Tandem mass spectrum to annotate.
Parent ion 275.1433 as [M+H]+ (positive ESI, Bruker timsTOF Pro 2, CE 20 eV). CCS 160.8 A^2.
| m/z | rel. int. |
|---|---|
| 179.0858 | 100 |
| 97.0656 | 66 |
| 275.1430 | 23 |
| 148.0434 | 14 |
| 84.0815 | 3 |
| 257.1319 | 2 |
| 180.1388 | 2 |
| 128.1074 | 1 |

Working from [M+H]+: M = 275.1433 - 1.0073 = 274.1360 Da.
Exam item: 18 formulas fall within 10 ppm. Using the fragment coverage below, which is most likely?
C20H18O +0.9 ppm, 89%
C10H16F2N6O +2.4 ppm, 100%
C12H22N2O3S +3.3 ppm, 100%
C10H19FN6S -5.7 ppm, 91%
C13H15FN6 +6.6 ppm, 99%
Same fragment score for C12H22N2O3S and C10H16F2N6O; reported formula C12H22N2O3S (error +3.3 ppm, RDBE 3).
How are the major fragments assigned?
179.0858 C6H15N2O2S+, loss of C6H8O
148.0434 C5H10NO2S+, loss of C7H13NO
97.0656 C6H9O+, loss of C6H14N2O2S
84.0815 C5H10N+, loss of C7H13NO3S; tetrahydropyridinium (piperidine type)
So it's CNS(=O)(=O)C1CCN(C(=O)C2CC2(C)C)CC1, which fits C12H22N2O3S.
